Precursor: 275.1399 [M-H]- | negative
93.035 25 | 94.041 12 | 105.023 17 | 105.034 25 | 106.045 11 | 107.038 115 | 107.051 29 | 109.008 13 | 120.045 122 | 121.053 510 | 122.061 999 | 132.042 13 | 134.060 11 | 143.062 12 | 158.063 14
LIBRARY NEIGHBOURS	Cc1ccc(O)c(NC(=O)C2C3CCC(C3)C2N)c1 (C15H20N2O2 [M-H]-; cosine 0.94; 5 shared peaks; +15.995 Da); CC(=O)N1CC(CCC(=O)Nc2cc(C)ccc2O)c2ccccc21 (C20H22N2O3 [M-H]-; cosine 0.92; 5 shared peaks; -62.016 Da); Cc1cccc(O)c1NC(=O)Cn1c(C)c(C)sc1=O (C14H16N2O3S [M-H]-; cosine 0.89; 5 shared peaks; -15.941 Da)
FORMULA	C15H20N2O3
FRAGMENTS	122.061 C7H8NO-; 121.053 C7H7NO-; 120.045 C7H6NO-; 107.038 C6H5NO-
SMILES	C1CCC1(C(=O)Nc1cc(C)ccc1O)C1(O)CNC1
INSTRUMENT	Bruker timsTOF Pro 2
COLLISION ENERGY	60 eV
CCS	166.2
